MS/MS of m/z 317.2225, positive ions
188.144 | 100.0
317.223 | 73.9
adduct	[M+H]+
formula	C19H28N2O2
name	1-(morpholin-4-yl)-3-(4-phenylazepan-1-yl)propan-1-one
smiles	C1CN(C(=O)CCN2CCCC(c3ccccc3)CC2)CCO1
instrument	Bruker timsTOF Pro 2
collision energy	20 eV
ccs	182.4
